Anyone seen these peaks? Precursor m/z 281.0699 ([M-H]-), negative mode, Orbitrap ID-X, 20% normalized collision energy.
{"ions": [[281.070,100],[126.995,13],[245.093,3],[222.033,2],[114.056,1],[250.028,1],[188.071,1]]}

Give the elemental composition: C13H15ClN2O3. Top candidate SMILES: Oc1ccc(C(=O)N2CCCC2C(=O)NC)cc1Cl.
